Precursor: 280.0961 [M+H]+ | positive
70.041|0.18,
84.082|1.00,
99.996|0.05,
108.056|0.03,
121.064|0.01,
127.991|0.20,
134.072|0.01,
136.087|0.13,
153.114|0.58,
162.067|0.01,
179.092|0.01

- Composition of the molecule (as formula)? C12H14ClN5O
- Assign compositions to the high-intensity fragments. 153.114 C7H13N4+; 136.087 C7H10N3+; 127.991 C5H3ClNO+; 84.082 C5H10N+; 70.041 C2H4N3+
- 2D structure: O=C(c1cc(Cl)c[nH]1)N1CCCCC1c1nc[nH]n1
- Which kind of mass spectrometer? Bruker timsTOF Pro 2
- Which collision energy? 40 eV
- CCS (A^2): 161.4
